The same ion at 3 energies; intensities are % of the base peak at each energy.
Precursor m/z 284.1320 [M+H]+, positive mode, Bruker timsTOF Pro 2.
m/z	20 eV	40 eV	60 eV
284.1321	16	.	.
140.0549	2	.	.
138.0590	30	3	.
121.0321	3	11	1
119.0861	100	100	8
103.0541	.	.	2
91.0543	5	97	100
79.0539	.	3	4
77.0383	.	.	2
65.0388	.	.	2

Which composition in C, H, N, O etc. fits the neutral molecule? C14H21NO3S. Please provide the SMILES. CC(C)(C(=O)NCCCS(C)(=O)=O)c1ccccc1.
